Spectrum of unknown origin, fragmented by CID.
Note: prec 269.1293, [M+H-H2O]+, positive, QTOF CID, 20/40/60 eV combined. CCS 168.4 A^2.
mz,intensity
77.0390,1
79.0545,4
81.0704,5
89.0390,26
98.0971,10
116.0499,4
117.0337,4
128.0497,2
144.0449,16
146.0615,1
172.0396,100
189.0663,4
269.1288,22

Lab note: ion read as [M+H-H2O]+, so M = 269.1293 + 17.0033 = 286.1326 Da.
Considering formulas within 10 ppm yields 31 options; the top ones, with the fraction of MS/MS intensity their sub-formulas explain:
C8H20ClFN6O2 +2.0 ppm, 68%
C7H20FN6O3P +2.6 ppm, 76%
C16H18N2O3 +3.0 ppm, 91%
C10H19N6O2P +6.6 ppm, 32%
Final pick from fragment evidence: C16H18N2O3, at +3.0 ppm, RDBE 9.
Observed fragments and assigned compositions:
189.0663 C10H9N2O2+, loss of C6H8
172.0396 C10H6NO2+, loss of C6H11N
144.0449 C9H6NO+, loss of C7H11NO
98.0971 C6H12N+, loss of C10H5NO2
81.0704 C6H9+, loss of C10H8N2O2
Candidate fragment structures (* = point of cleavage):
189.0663 *NC(=O)c1c[nH]c(=O)c2ccccc12
172.0396 *C(=O)c1c[nH]c(=O)c2ccccc12
144.0449 *c1c[nH]c(=O)c2ccccc12
98.0971 *NCC1(*)CCCC1
ID: O=C(NCC1(O)CCCC1)c1c[nH]c(=O)c2ccccc12  FORMULA: C16H18N2O3
